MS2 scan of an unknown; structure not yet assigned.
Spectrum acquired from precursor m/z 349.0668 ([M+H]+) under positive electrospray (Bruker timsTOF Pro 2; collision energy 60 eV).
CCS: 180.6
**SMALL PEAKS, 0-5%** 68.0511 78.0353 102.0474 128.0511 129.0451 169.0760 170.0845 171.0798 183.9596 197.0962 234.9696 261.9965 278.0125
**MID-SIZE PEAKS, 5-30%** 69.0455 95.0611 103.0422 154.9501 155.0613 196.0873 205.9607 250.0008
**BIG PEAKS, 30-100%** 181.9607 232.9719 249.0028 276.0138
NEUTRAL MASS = 348.0586
PRECURSOR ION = C15H18BrN4O+
FRAGMENTS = 276.0138 C12H11BrN3+; 250.0008 C10H9BrN3+; 232.9719 C10H6BrN2+; 196.0873 C12H10N3+; 155.0613 C10H7N2+; 154.9501 C6H4Br+; 95.0611 C5H7N2+; 69.0455 C3H5N2+
FORMULA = C15H17BrN4O
RDBE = 9
GROUPS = amide, aniline nitrogen, benzene ring, pyrimidine, aryl bromide
NAME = 2-{[2-(4-bromophenyl)pyrimidin-4-yl]amino}-N-ethylpropanamide
SMILES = c1cc(-c2nccc(NC(C)C(=O)NCC)n2)ccc1Br
